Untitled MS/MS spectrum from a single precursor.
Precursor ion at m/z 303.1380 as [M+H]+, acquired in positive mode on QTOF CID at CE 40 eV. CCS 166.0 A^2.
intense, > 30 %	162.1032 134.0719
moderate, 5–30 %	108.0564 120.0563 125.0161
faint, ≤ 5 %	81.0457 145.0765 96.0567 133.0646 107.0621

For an [M+H]+ ion, the uncharged species has mass 303.1380 - 1.0073 = 302.1307 Da.
Exam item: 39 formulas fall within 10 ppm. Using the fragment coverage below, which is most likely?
C14H18N6S -2.1 ppm, 100%
C16H19ClN4 +3.0 ppm, 100%
C14H23O5P +8.0 ppm, 100%
Peak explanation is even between C16H19ClN4 and C14H18N6S. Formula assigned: C16H19ClN4 (+3.0 ppm, RDBE 9).
Fragments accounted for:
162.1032 C9H12N3+, loss of C7H8ClN
134.0719 C7H8N3+, loss of C9H12ClN
125.0161 C7H6Cl+, loss of C9H14N4; chlorobenzyl
120.0563 C6H6N3+, loss of C10H14ClN
108.0564 C5H6N3+, loss of C11H14ClN
Fragmentation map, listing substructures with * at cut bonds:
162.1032 *C1CCCN(c2cccnn2)C1
125.0161 *Cc1ccccc1Cl
Verdict: C1CCC(NCc2ccccc2Cl)CN1c1cccnn1 (formula C16H19ClN4).
